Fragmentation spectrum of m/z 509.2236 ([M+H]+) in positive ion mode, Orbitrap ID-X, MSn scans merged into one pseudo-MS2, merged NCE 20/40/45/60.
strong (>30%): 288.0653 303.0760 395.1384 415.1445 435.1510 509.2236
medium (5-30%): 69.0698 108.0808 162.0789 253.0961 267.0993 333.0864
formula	C24H31ClF2N6O2
fragments	435.1510 C20H22ClF2N6O+, 415.1445 C20H21ClFN6O+, 395.1384 C20H20ClN6O+, 303.0760 C13H12ClN6O+, 108.0808 C7H10N+
smiles	CC1CN(c2ncc(Cl)c(Nc3ccc4c(c3)n(CCC(C)(C)O)c(=O)n4C)n2)CC(C)C1(F)F
